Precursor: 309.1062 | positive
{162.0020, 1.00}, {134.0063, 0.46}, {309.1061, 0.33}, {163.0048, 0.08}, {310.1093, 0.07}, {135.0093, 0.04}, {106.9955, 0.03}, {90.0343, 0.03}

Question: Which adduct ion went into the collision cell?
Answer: [M+H]+
Question: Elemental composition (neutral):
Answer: C18H16N2OS
Question: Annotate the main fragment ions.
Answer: 162.0020 C8H4NOS+, 134.0063 C7H4NS+
Question: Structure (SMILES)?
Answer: O=C(c1cccc2scnc12)N1CCC(c2ccccc2)C1
Question: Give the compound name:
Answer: 4-(3-phenylpyrrolidine-1-carbonyl)-1,3-benzothiazole
Question: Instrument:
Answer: Bruker timsTOF Pro 2
Question: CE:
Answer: stepped 20/40/60 eV
Question: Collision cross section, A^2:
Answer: 171.6
